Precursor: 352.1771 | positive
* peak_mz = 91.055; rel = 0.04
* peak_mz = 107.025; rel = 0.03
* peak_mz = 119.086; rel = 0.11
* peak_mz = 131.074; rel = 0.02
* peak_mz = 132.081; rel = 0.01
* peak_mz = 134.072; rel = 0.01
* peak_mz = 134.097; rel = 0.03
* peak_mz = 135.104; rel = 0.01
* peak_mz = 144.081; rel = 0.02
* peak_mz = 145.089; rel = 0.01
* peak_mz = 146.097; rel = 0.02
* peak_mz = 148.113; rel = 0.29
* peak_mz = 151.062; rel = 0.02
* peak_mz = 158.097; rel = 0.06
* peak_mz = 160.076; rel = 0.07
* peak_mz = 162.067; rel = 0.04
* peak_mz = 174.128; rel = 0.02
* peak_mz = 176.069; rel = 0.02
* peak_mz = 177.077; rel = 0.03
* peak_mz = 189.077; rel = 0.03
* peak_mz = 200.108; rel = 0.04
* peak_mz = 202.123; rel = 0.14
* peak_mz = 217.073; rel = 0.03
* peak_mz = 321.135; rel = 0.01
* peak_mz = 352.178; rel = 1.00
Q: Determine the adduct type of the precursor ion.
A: [M+H]+
Q: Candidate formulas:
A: C11H23ClFN9O (0.0 ppm), C19H21N5O2 (+0.9 ppm), C14H22ClN9 (+3.3 ppm), C12H26FN7S2 (+6.6 ppm), C14H19F2N9 (-9.5 ppm); 40 CHNOPSFCl formulas within 10 ppm
Q: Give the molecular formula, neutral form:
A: C19H21N5O2
Q: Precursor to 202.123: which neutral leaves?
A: C6H6N4O
Q: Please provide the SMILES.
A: Cc1cc(C)c(N2CCC(Nc3ncnc4onc(C)c34)C2=O)c(C)c1
Q: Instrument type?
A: Bruker timsTOF Pro 2
Q: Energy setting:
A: stepped 20/40/60 eV
Q: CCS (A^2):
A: 186.9
